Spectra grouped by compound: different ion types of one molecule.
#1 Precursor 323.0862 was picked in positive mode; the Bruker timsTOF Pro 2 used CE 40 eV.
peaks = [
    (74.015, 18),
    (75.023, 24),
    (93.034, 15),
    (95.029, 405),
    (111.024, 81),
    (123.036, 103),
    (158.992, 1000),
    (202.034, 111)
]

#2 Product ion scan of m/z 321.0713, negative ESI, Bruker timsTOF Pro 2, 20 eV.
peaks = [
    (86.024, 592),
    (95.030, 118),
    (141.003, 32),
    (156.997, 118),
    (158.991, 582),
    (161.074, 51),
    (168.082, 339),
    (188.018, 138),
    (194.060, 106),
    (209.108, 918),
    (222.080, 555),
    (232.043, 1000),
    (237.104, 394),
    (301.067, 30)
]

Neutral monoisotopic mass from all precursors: 322.0789 from 323.0862 as [M+H]+, 322.0786 from 321.0713 as [M-H]-.
{"formula": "C15H15FN2O3S", "fragments": "from the [M-H]- precursor, 188.018 C7H7FNO2S-; 95.030 C6H4F-", "smiles": "CN(CC(=O)Nc1ccccc1)S(=O)(=O)c1ccccc1F", "name": "2-(N-methyl-2-fluorobenzenesulfonamido)-N-phenylacetamide"}
